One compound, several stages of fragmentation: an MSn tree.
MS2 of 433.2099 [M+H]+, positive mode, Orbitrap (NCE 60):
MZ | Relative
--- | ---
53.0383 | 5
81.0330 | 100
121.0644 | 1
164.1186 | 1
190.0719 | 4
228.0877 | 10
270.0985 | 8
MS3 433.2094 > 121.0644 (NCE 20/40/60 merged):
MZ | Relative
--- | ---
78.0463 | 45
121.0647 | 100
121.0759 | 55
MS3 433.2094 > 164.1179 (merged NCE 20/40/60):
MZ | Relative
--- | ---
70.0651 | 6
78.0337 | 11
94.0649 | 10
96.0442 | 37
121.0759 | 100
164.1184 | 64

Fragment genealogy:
C22H25N8O2+ -(C13H11N5O2)-> C9H14N3+
What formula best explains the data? C22H24N8O2
SMILES: C(CC(=O)N1CCN(c2ccccn2)CC1)c1nnc2ccc(NCc3ccco3)nn12
